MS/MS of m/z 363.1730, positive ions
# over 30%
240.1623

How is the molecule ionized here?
[M+H]+
Best-fit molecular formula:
C19H26N2O3S
Which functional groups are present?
aniline nitrogen, sulfonic acid, benzene ring
Proposed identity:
TMB-PS
Give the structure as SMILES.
Cc1cc(-c2cc(C)c(NCCCS(=O)(=O)O)c(C)c2)cc(C)c1N
MS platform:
Orbitrap ID-X
Energy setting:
NCE 30
